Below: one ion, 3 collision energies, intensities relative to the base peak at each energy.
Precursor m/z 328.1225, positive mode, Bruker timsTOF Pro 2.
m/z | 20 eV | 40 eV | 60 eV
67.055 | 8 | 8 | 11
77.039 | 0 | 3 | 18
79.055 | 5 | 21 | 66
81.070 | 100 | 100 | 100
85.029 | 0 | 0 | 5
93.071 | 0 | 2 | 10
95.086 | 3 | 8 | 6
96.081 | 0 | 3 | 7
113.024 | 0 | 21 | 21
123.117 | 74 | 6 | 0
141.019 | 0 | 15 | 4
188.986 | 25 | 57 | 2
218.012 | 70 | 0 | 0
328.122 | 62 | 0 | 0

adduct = [M+H]+
fragments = 218.012 C7H8NO5S+, 188.986 C6H5O5S+, 123.117 C9H15+, 113.024 C5H5O3+, 93.071 C7H9+, 81.070 C6H9+, 79.055 C6H7+, 77.039 C6H5+
formula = C15H21NO5S
smiles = COC(=O)c1coc(S(=O)(=O)N2CCCC3(CCCC3)C2)c1
